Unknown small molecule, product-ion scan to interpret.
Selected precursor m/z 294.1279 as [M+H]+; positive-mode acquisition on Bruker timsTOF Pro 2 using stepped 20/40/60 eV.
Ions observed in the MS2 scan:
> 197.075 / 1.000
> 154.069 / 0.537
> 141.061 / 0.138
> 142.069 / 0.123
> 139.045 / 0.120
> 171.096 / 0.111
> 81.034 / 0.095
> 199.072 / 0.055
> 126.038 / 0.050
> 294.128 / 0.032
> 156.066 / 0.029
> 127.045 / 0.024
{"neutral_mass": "293.1198", "formula": "C14H19N3O2S", "smiles": "CCc1nc(CCNC(=O)NCc2ccco2)sc1C"}
